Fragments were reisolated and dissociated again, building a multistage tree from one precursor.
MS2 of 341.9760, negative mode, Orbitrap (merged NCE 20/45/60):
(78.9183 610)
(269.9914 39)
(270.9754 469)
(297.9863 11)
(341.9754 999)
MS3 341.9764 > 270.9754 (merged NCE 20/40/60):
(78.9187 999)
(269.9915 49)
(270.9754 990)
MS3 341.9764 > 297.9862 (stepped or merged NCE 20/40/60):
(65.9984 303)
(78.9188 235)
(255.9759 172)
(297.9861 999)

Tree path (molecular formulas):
C16H9BrNO3- -(C2HNO2)-> C14H8BrO-
C16H9BrNO3- -(CO2)-> C15H9BrNO-
{"adduct": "[M-H]-", "formula": "C16H10BrNO3", "smiles": "c1cc(Br)ccc1-c1ccc(C2=C(O)C(=O)NC2=O)cc1"}
